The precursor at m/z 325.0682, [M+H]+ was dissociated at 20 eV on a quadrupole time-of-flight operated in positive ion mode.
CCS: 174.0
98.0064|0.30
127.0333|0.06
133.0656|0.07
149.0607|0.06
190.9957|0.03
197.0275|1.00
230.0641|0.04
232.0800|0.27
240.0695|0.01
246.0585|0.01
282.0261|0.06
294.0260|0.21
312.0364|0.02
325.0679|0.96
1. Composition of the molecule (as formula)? C14H16N2O3S2
2. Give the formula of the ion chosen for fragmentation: C14H17N2O3S2+
3. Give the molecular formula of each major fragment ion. 294.0260 C13H12NO3S2+, 282.0261 C12H12NO3S2+, 197.0275 C9H9O3S+, 133.0656 C9H9O+, 127.0333 C5H7N2S+, 98.0064 C4H4NS+
4. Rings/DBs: 8
5. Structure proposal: CC1Cc2cc(S(=O)(=O)N(C)Cc3nccs3)ccc2O1
